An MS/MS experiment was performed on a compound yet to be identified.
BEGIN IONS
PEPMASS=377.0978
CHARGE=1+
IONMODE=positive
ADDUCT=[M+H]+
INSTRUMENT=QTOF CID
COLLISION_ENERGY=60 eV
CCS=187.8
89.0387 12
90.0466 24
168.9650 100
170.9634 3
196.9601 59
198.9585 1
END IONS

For [M+H]+ the neutral molecule weighs 377.0978 - 1.0073 = 376.0905.
Elemental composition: C17H21BrN4O, +1.7 ppm, RDBE 9.
What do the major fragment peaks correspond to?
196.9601 C8H6BrO+, loss of C9H16N4
168.9650 C7H6Br+, loss of C10H16N4O
90.0466 C7H6+, loss of C10H16BrN4O
89.0387 C7H5+, loss of C10H17BrN4O
It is 7-(4-bromo-3-methylbenzoyl)-3-(2-methylpropyl)-5H,6H,7H,8H-[1,2,4]triazolo[4,3-a]pyrazine, C17H21BrN4O; SMILES string Cc1cc(C(=O)N2CCn3c(CC(C)C)nnc3C2)ccc1Br.
